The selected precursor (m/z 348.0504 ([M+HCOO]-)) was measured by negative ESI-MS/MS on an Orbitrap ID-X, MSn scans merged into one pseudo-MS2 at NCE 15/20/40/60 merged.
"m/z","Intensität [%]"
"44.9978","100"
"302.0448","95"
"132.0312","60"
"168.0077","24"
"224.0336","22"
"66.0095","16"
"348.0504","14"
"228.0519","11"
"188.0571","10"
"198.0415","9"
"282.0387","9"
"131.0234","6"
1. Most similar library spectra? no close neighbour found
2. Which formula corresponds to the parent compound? C10H11ClFN5O3
3. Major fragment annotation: 302.0448 C10H10ClFN5O3-, 168.0077 C5H3ClN5-, 132.0312 C5H2N5-
4. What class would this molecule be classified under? Purine 2-deoxyribonucleosides
5. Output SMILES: Nc1nc(Cl)nc2c1ncn2C1OC(CO)C(O)C1F
6. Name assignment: Clofarabine
